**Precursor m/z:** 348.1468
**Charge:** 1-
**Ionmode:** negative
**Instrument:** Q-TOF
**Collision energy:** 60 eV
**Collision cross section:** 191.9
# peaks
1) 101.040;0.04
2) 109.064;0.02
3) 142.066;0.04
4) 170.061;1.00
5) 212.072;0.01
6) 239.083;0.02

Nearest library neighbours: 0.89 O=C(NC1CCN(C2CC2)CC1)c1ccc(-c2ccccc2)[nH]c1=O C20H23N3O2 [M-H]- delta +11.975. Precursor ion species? [M-H]-. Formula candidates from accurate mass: C19H19N5O2 (+0.6 ppm), C13H26F3NO4S (+1.8 ppm), C19H24FNO2S (+8.3 ppm), C16H29ClNO3P (-9.4 ppm); 54 CHNOPSFCl formulas within 10 ppm. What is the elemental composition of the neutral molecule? C19H19N5O2. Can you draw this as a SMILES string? CCc1nnc2n1CCN(C(=O)c1ccc(-c3ccccc3)[nH]c1=O)C2. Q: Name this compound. 3-{3-ethyl-5H,6H,7H,8H-[1,2,4]triazolo[4,3-a]pyrazine-7-carbonyl}-6-phenyl-1,2-dihydropyridin-2-one.
